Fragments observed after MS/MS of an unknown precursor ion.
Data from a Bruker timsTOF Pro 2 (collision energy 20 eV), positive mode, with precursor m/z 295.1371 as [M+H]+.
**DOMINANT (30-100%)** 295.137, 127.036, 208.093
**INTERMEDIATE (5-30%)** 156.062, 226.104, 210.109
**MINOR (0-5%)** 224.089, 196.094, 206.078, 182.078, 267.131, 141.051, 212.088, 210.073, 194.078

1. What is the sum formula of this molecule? C14H16F2N4O
2. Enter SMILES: OC1(Cn2ccnn2)CCN(Cc2c(F)cccc2F)C1
